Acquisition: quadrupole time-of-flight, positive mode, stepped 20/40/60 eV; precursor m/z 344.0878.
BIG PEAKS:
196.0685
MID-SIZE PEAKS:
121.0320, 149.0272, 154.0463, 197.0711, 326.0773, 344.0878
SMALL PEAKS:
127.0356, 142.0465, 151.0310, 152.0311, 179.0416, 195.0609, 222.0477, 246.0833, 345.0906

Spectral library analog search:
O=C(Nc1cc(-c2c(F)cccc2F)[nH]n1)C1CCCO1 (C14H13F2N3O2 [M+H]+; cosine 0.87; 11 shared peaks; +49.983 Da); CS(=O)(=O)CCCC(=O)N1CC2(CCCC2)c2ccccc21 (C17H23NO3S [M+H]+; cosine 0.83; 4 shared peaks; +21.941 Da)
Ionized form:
[M+H]+
State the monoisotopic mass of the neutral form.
343.0802
What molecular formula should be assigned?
C14H15F2N3O3S
Which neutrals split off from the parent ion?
H2O (water) to 326.0773
Present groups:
amide, sulfone, benzene ring, pyrazole, aryl fluoride
Structure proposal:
CS(=O)(=O)CCCC(=O)Nc1cc(-c2cccc(F)c2F)n[nH]1
